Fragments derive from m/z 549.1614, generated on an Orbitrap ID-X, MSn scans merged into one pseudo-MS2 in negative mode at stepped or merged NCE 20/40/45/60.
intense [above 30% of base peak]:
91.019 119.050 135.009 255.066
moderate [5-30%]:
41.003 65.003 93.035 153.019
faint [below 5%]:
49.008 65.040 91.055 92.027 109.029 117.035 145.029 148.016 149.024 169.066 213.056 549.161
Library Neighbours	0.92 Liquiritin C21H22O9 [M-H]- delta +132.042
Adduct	[M-H]-
Neutral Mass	550.1686
Candidate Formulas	C26H30O13 (+0.1 ppm), C20H35Cl2F3N6S2 (-1.3 ppm), C16H32Cl2N8O9 (+3.2 ppm), C24H20F6N8O (+4.1 ppm), C21H32FN4O8PS (+4.4 ppm); 316 CHNOPSFCl formulas within 5 ppm
Formula	C26H30O13
Fragments	255.066 C15H11O4-, 119.050 C8H7O-, 91.019 C6H3O-
Np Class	Shikimates and Phenylpropanoids; Flavonoids
Groups	ketone, phenol, alcohol, glycoside, benzene ring
Name	Licraside
Smiles	O=C(C=Cc1ccc(O)cc1)c1ccc(OC2OC(CO)C(O)C(O)C2OC2OCC(O)(CO)C2O)cc1O
Main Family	Fabaceae
